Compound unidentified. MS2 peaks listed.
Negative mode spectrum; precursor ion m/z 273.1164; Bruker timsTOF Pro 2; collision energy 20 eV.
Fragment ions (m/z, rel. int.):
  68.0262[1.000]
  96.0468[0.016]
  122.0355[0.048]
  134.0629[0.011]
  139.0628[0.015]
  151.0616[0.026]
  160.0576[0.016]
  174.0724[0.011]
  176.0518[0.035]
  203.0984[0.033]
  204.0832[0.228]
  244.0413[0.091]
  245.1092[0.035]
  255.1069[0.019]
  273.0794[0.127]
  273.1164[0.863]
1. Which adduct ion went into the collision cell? [M-H]-
2. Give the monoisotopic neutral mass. 274.1230
3. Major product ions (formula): 204.0832 C12H11FNO-, 176.0518 C10H7FNO-, 122.0355 C5H4N3O-, 68.0262 C2H2N3-
4. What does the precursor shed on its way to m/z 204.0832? C2H3N3
5. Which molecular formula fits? C14H15FN4O
6. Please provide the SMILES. O=C(CCn1ccnn1)NC1CC1c1ccc(F)cc1
